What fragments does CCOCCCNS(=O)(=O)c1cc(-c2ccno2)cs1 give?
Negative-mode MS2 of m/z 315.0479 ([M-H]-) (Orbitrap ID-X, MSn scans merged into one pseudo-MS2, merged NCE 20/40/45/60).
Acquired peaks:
{315.0471, 100%} C12H15N2O4S2-;{150.0016, 32%} C7H4NOS-;{65.9982, 32%} C3NO-;{105.9756, 18%};{74.0035, 17%};{64.9697, 17%} HO2S-;{107.9911, 15%};{63.9618, 8%} O2S-
